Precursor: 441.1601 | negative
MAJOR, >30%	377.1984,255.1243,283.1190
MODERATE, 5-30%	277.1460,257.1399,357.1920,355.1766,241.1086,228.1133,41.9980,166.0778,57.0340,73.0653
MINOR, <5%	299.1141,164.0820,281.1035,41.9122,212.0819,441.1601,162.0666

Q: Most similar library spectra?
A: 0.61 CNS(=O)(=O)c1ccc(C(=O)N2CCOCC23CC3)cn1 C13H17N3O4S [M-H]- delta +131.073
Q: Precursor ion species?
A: [M-H]-
Q: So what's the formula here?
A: C19H27FN4O5S
Q: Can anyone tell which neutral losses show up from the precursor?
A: O2S (sulfur dioxide) to 377.1984
Q: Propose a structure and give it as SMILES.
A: c12cc(F)c(NC(=O)C3CCCN(C(=O)OC(C)(C)C)C3)cc1N(C)S(=O)(=O)N2C
Q: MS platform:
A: Orbitrap ID-X
Q: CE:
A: merged NCE 20/30/60
